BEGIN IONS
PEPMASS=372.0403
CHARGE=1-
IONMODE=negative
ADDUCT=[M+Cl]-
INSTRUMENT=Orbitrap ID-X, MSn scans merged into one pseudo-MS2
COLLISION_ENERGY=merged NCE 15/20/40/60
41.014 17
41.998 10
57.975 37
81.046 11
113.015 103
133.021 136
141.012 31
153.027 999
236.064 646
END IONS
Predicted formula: C15H13F2N3O2S
Give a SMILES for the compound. c1c(NC(=O)CC2CSc3nc(C)cc(=O)n32)ccc(F)c1F
